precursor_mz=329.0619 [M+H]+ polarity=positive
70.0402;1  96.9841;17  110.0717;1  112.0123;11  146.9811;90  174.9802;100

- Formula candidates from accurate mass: C7H15F3N2O7S (-1.8 ppm), C13H11ClF2N4O2 (+2.3 ppm), C9H13FN2O10 (-2.4 ppm), C15H14ClFO5 (+9.9 ppm); 100 CHNOPSFCl formulas within 10 ppm
- Based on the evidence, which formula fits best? C13H11ClF2N4O2
- Parent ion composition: C13H12ClF2N4O2+
- Double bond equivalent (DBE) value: 9
- Propose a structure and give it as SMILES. O=C(NC1CCOC1c1ncn[nH]1)c1cc(F)c(F)cc1Cl
- MS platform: Bruker timsTOF Pro 2
- CE: 60 eV
- CCS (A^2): 166.9
